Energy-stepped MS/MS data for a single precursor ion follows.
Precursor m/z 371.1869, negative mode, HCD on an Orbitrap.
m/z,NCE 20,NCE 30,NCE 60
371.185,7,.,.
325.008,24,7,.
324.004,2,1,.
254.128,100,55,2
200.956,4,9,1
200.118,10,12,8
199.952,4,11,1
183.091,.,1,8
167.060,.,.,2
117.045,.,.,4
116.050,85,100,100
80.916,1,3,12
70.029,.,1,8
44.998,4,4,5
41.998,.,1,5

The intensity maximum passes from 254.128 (C15H16N3O-) at low energy to 116.050 (C8H6N-) at high energy.
Question: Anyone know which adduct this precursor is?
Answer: [M-H]-
Question: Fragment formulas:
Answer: 254.128 C15H16N3O-; 200.118 C12H14N3-; 116.050 C8H6N-
Question: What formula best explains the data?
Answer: C23H24N4O
Question: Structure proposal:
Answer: c1cc2ccccc2n1CCC(=O)N1CCCCC1c1nc2ccccc2[nH]1
